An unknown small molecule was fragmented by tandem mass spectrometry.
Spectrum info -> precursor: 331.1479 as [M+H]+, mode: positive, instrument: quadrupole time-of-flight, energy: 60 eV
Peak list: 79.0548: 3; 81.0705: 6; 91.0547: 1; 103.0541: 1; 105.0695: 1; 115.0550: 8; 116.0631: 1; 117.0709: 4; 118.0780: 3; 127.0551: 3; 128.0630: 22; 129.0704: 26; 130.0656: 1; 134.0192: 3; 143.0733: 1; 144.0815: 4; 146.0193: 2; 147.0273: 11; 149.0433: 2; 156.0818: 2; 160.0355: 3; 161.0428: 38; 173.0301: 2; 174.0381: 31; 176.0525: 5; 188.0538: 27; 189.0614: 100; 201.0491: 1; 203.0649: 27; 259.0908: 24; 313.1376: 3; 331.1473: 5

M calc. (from [M+H]+): 331.1479 - 1.0073 = 330.1406 Da
Accurate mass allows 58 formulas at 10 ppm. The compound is C18H22N2O2S (+1.3 ppm, 9 rings plus double bonds).
Peak-by-peak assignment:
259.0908 C14H15N2OS+, loss of C4H8O
203.0649 C11H11N2S+, loss of C7H12O2
189.0614 C11H11NS+, loss of C7H12NO2
188.0538 C11H10NS+, loss of C7H13NO2
174.0381 C10H8NS+, loss of C8H15NO2
Here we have 4-hydroxy-N-{[4-(4-methyl-1,3-thiazol-5-yl)phenyl]methyl}cyclohexane-1-carboxamide, C18H22N2O2S, whose SMILES is Cc1ncsc1-c1ccc(CNC(=O)C2CCC(O)CC2)cc1.
